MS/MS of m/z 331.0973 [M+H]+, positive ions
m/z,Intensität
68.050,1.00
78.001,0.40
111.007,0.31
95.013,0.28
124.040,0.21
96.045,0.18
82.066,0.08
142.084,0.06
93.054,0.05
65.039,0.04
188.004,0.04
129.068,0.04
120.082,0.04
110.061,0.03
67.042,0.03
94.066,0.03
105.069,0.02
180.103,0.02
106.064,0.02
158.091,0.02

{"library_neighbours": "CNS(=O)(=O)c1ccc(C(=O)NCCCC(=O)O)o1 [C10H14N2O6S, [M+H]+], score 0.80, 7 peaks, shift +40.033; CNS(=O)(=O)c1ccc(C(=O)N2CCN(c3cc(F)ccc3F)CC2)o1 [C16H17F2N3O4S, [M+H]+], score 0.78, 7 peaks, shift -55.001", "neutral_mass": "330.0886", "formula": "C13H18N2O6S", "precursor_ion": "C13H19N2O6S+", "groups": "ester; amide; methoxy; sulfonamide; pyrrolidine; furan", "name": "methyl (3S,4S)-4-methyl-1-[5-(methylsulfamoyl)furan-2-carbonyl]pyrrolidine-3-carboxylate", "smiles": "CNS(=O)(=O)c1ccc(C(=O)N2CC(C)C(C(=O)OC)C2)o1", "instrument": "Bruker timsTOF Pro 2", "collision_energy": "60 eV", "ccs": "177.6"}
